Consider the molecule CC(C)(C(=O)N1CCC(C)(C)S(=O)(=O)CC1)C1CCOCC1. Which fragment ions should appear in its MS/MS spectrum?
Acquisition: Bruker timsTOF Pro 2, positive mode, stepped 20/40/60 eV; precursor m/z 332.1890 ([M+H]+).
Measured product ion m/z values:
[
83.0496, 3.7 = C5H7O+
83.0861, 10.5 = C6H11+
109.1015, 21.8 = C8H13+
122.0277, 6.8 = C3H8NO2S+
127.1123, 100.0 = C8H15O+
155.1073, 14.8 = C9H15O2+
178.0906, 16.9 = C7H16NO2S+
332.1890, 5.4 = C16H30NO4S+
]
